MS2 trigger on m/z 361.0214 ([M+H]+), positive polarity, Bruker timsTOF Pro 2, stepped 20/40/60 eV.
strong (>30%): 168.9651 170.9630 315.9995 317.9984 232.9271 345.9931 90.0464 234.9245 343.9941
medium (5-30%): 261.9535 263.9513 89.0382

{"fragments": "343.9941 C13H15BrNO3S+, 315.9995 C12H15BrNO2S+, 232.9271 C7H6BrO2S+, 168.9651 C7H6Br+, 90.0464 C7H6+", "formula": "C13H17BrN2O3S", "rdbe": "6", "groups": "amide; sulfonamide; benzene ring; piperidine; aryl bromide", "smiles": "Cc1cc(S(=O)(=O)N2CCC(C(N)=O)CC2)ccc1Br"}
